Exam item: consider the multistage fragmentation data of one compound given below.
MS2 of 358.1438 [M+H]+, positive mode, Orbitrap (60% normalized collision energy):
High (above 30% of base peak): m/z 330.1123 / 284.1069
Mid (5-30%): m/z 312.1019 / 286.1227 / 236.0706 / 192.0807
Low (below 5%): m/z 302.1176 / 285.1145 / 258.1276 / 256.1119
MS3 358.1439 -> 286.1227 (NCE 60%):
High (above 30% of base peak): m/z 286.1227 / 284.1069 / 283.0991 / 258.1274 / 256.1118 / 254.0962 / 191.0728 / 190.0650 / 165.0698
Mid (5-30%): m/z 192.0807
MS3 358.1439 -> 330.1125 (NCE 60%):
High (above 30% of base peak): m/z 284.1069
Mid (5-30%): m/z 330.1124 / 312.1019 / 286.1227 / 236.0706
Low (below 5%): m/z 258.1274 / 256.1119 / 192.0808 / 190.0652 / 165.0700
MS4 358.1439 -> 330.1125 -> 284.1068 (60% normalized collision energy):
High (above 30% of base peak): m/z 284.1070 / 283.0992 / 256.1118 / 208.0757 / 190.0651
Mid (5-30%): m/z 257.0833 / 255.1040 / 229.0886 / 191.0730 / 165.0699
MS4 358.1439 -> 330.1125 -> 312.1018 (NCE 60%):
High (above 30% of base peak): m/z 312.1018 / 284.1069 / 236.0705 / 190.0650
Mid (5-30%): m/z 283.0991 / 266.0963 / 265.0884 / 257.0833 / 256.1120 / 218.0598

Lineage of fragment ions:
C23H20NO3+ -(C3H4O2)-> C20H16NO+
C23H20NO3+ -(C2H4)-> C21H16NO3+ -(CH2O2)-> C20H14NO+
C23H20NO3+ -(C2H4)-> C21H16NO3+ -(H2O)-> C21H14NO2+
formula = C23H19NO3
smiles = CCOC(=O)Cc1cc(-c2ccccc2O)nc2ccc3ccccc3c12
